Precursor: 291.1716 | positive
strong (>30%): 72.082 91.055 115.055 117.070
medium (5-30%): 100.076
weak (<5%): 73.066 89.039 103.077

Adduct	[M+H]+
Neutral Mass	290.1630
Formula	C16H22N2O3
Fragments	117.070 C9H9+; 115.055 C9H7+; 100.076 C5H10NO+; 91.055 C7H7+; 72.082 C4H10N+
Diagnostic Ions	91.055 = benzyl/tropylium
Rdbe	7
Smiles	CC(C)(CNC(=O)NC1Cc2ccccc2C1)C(=O)OC
Instrument	Bruker timsTOF Pro 2
Collision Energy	60 eV
